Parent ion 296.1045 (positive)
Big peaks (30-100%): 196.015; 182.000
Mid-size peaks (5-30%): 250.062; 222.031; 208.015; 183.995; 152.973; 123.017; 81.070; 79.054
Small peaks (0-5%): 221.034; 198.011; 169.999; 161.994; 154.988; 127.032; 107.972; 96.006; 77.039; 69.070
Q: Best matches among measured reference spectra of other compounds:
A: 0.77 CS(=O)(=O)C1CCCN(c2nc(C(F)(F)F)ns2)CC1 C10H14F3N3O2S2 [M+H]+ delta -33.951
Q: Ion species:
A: [M+H]+
Q: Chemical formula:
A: C11H16F3N3OS
Q: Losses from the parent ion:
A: C2H6O (ethanol) to 250.062
Q: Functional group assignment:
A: piperidine, trifluoromethyl
Q: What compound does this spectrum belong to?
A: 4-(ethoxymethyl)-1-[5-(trifluoromethyl)-1,3,4-thiadiazol-2-yl]piperidine
Q: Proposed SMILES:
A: CCOCC1CCN(c2nnc(C(F)(F)F)s2)CC1
Q: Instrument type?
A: Bruker timsTOF Pro 2
Q: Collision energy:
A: 40 eV
Q: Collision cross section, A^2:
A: 161.5
